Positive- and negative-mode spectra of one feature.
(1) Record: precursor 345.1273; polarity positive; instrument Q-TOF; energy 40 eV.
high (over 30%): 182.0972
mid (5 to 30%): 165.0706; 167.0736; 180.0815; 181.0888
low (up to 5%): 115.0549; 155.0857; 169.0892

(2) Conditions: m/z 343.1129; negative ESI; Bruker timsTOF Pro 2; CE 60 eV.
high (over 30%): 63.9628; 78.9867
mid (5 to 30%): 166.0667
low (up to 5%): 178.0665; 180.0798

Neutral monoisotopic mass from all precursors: 344.1200 from 345.1273 as [M+H]+, 344.1202 from 343.1129 as [M-H]-.
Question: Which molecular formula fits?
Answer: C18H20N2O3S
Question: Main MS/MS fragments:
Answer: from the [M+H]+ precursor, 182.0972 C13H12N+, 180.0815 C13H10N+, 165.0706 C13H9+
Question: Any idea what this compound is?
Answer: 2-({[1,1'-biphenyl]-2-yl}amino)-N-(1,1-dioxo-1lambda6-thiolan-3-yl)acetamide
Question: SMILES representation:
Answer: c1ccc(-c2ccccc2)c(NCC(=O)NC2CCS(=O)(=O)C2)c1
